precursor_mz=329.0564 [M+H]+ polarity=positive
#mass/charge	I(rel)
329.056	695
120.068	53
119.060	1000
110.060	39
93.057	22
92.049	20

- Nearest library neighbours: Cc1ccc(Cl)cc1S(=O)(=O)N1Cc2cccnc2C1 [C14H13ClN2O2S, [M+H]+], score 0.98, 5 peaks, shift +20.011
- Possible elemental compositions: C14H11F3N2O2S (-0.6 ppm), C13H22Cl2OS2 (+0.6 ppm), C12H22ClO2PS2 (+1.2 ppm), C12H5F5N6 (-1.4 ppm), C22H7F3 (-2.6 ppm); 52 CHNOPSFCl formulas within 5 ppm
- What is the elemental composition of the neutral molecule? C14H11F3N2O2S
- What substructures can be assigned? sulfonamide; benzene ring; pyridine; trifluoromethyl
- Structure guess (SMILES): O=S(=O)(c1ccc(C(F)(F)F)cc1)N1Cc2cccnc2C1
- Which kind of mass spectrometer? Orbitrap ID-X
- Which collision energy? NCE 20/45/60 merged
